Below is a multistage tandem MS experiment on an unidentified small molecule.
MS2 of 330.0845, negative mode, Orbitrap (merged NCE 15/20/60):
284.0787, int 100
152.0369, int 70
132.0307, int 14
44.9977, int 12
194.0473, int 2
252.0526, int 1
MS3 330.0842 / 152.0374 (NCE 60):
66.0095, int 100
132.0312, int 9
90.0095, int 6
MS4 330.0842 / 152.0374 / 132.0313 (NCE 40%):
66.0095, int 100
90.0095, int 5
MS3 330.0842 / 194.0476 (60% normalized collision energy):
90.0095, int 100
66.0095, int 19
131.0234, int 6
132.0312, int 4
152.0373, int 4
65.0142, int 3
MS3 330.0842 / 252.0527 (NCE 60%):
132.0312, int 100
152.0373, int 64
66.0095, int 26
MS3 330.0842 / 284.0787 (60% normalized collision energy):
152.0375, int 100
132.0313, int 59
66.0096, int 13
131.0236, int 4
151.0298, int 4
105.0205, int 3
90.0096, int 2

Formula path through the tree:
C11H13FN5O6-, minus C6H10O6 gives C5H3FN5-, minus FH gives C5H2N5-
C11H13FN5O6-, minus C2H6O3 gives C9H7FN5O3-
C11H13FN5O6-, minus CH2O2 gives C10H11FN5O4-
adduct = [M+HCOO]-
formula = C10H12FN5O4
class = Nucleosides, nucleotides, and analogues > Purine nucleosides
smiles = Nc1nc(F)nc2c1ncn2C1OC(CO)C(O)C1O
name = Fludarabine
